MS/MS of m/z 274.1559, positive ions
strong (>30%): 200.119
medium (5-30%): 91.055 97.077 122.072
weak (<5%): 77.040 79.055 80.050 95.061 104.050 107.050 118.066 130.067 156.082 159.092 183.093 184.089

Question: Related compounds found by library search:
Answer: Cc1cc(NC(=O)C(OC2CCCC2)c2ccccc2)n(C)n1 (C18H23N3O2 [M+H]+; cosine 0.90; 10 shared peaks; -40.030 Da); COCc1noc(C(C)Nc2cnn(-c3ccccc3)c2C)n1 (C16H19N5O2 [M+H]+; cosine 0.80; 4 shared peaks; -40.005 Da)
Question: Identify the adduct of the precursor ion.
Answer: [M+H]+
Question: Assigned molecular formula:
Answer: C15H19N3O2
Question: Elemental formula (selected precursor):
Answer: C15H20N3O2+
Question: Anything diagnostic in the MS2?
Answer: 91.055 = benzyl/tropylium
Question: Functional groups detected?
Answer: amide; benzene ring; pyrazole
Question: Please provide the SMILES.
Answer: CCOC(C(=O)Nc1cc(C)nn1C)c1ccccc1
Question: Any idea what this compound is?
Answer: N-(1,3-dimethyl-1H-pyrazol-5-yl)-2-ethoxy-2-phenylacetamide
Question: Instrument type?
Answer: Bruker timsTOF Pro 2
Question: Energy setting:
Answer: 40 eV
Question: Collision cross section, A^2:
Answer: 168.6
